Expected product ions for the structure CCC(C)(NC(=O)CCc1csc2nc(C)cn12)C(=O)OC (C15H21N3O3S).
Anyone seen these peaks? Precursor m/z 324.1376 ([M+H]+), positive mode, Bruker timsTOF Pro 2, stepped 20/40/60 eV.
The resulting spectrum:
324.1383 <100%> "C15H22N3O3S+"
165.0487 <41%> "C8H9N2S+"
193.0435 <29%> "C9H9N2OS+"
151.0331 <20%> "C7H7N2S+"
264.1167 <20%> "C13H18N3OS+"
152.0404 <13%> "C7H8N2S+"
133.0764 <5%>
167.0529 <5%>
210.0702 <5%> "C9H12N3OS+"
72.0812 <3%> "C4H10N+"
113.0174 <3%>
107.0606 <3%>
153.0370 <2%>
115.0326 <2%>
195.0416 <2%>
CCS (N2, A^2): 173.5
